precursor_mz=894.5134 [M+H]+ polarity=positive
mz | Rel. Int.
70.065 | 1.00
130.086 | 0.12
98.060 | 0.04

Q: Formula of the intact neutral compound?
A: C50H67N7O8
Q: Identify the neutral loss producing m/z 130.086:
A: C44H56N6O6
Q: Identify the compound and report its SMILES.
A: COC(=O)NC(C(=O)N1CCCC1C(=O)Nc1ccc(C2CCC(c3ccc(NC(=O)C4CCCN4C(=O)C(NC(=O)OC)C(C)C)cc3)N2c2ccc(C(C)(C)C)cc2)cc1)C(C)C
Q: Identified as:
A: Ombitasvir
Q: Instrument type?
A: Orbitrap ID-X
Q: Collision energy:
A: NCE 60
